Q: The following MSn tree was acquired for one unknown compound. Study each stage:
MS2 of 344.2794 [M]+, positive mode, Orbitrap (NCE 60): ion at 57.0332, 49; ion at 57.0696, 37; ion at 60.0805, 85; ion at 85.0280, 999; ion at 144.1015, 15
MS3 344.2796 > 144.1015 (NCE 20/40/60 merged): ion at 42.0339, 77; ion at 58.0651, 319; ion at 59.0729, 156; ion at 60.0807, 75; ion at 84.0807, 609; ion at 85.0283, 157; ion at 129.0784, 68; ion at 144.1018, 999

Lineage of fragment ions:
C19H38NO4+ -(C12H24O2)-> C7H14NO2+
Formula	C19H38NO4+
Np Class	Fatty acids > Fatty esters > Fatty acyl carnitines
Smiles	CCCCCCCCCCCC(=O)OC(CC(=O)O)C[N+](C)(C)C
Name	Lauroylcarnitine
Main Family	Hominidae
